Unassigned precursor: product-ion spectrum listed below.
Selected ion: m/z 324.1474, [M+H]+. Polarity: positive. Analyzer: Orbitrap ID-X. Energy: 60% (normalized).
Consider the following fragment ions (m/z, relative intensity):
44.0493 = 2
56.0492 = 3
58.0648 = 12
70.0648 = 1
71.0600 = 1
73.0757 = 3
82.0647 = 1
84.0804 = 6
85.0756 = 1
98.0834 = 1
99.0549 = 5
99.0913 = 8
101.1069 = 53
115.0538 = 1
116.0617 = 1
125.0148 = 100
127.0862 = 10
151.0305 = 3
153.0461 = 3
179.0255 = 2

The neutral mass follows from [M+H]+ as 324.1474 - 1.0073 = 323.1401 Da.
18 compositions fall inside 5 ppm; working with C16H22ClN3O2 (+0.2 ppm; RDBE 7).
How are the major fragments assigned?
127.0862 C6H11N2O+, loss of C10H12ClNO
125.0148 C7H6Cl+, loss of C9H17N3O2; chlorobenzyl
101.1069 C5H13N2+, loss of C11H10ClNO2
99.0913 C5H11N2+, loss of C11H12ClNO2
99.0549 C4H7N2O+, loss of C12H16ClNO
84.0804 C5H10N+, loss of C11H13ClN2O2
58.0648 C3H8N+, loss of C13H15ClN2O2
Suggested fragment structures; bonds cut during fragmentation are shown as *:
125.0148 *Cc1cccc(Cl)c1
101.1069 *N1CCCN(*)CC1
99.0913 *N1CCCN(*)CC1
Verdict: CC(Cc1cccc(Cl)c1)C(=O)N1CCCN(C(N)=O)CC1 (formula C16H22ClN3O2).
